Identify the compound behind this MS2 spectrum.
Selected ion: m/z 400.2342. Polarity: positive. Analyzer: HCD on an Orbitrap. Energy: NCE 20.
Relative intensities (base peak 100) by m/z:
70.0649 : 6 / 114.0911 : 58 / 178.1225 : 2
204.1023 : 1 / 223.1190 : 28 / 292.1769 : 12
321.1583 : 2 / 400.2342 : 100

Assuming [M+H]+, subtracting the adduct gives 400.2342 - 1.0073 = 399.2269 Da for the neutral.
The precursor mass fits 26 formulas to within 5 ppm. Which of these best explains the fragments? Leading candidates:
C21H29N5O3 -0.3 ppm, 98%
C21H37NO2S2 +0.9 ppm, 99%
C16H30ClN9O +1.9 ppm, 98%
C15H30N9O2P +2.3 ppm, 100%
Tie-break: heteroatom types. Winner C21H29N5O3 (-0.3 ppm, RDBE 10); runner-up C15H30N9O2P needs more element kinds.
Fragment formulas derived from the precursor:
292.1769 C14H22N5O2+, loss of C7H8O
223.1190 C10H15N4O2+, loss of C11H15NO
114.0911 C6H12NO+, loss of C15H18N4O2
70.0649 C4H8N+, loss of C17H22N4O3; pyrrolinium (proline/pyrrolidine immonium)
With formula C21H29N5O3, the structure that explains the spectrum is COc1ccc(C2CCCN2C(=O)Nc2cnn(CCN3CCOCC3)c2)cc1.
Stereochemistry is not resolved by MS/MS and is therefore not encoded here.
